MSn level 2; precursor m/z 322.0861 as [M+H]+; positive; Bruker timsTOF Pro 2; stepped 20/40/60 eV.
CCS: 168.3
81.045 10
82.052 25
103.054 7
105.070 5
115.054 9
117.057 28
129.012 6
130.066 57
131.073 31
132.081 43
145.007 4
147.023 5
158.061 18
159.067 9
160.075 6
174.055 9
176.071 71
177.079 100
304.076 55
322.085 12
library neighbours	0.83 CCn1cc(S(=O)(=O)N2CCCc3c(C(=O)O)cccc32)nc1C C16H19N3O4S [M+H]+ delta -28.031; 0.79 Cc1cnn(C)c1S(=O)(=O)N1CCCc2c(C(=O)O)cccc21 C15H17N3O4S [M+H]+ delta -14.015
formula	C14H15N3O4S
precursor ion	C14H16N3O4S+
smiles	Cn1cc(S(=O)(=O)N2CCCc3c(C(=O)O)cccc32)cn1
